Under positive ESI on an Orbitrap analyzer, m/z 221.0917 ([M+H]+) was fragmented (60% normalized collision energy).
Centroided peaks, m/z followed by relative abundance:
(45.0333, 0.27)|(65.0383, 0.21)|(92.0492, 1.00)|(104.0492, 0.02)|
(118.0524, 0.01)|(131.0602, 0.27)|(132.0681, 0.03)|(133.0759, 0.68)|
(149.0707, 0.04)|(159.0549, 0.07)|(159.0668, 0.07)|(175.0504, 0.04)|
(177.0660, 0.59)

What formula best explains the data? C11H12N2O3
Groups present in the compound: carboxylic acid, alcohol, benzene ring, imidazole
Elucidated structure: Cc1nc2cc(C(=O)O)ccc2n1CCO
